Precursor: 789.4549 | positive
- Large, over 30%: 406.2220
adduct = [2M+Na]+
formula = C21H29N5O2
fragments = 406.2220 C21H29N5NaO2+
instrument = Bruker timsTOF Pro 2
collision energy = 40 eV
ccs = 286.1
